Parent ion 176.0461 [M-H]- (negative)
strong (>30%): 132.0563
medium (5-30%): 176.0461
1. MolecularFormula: C8H7N3O2
2. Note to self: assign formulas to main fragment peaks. 132.0563 C7H6N3-
3. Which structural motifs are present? carboxylic acid, imidazole, pyrimidine
4. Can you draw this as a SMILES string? Cc1nc2ncccn2c1C(=O)O
5. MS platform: Orbitrap ID-X
6. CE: NCE 20
